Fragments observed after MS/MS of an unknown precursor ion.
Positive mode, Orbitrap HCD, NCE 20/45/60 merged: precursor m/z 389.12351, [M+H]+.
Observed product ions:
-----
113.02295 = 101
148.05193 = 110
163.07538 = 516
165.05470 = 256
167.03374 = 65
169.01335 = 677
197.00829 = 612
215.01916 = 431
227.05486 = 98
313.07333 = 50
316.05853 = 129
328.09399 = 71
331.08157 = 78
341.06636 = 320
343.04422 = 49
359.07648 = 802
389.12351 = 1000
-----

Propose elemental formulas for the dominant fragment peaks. 359.07648 C18H15O8+; 341.06636 C18H13O7+; 331.08157 C17H15O7+. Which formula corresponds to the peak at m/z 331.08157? C17H15O7+. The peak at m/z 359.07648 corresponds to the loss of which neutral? C2H6. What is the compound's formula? C20H20O8. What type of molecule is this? Flavonoids / O-methylated flavonoids. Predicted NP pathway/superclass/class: Shikimates and Phenylpropanoids; Flavonoids. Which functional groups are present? phenol; methoxy; benzene ring. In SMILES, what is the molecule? COc1ccc(-c2cc(=O)c3c(O)c(OC)c(OC)c(OC)c3o2)cc1OC. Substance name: Demethylnobiletin. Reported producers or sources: Citrus reticulata, Citrus deliciosa, Mentha x piperita, among others.
